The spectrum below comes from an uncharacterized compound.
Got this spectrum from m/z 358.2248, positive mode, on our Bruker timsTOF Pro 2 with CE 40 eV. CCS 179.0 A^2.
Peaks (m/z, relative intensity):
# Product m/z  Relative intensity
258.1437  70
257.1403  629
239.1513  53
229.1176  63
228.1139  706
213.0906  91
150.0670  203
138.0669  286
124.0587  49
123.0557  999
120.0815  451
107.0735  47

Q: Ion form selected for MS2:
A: [M+H]+
Q: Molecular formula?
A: C19H27N5O2
Q: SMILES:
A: COC1CCN(Cc2cn(C)nc2C(=O)NCCc2ccncc2C)C1
